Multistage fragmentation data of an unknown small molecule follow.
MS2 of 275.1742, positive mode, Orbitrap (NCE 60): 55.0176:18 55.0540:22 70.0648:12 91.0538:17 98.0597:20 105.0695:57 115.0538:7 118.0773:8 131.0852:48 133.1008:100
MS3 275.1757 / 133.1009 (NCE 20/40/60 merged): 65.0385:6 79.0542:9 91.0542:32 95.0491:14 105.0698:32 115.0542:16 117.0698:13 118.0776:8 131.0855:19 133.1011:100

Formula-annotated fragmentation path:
C16H23N2O2+, minus C6H10N2O2 gives C10H13+
ADDUCT: [M+H]+
FORMULA: C16H22N2O2
SMILES: Cc1cccc(C)c1CCNC(=O)C1CCNC(=O)C1
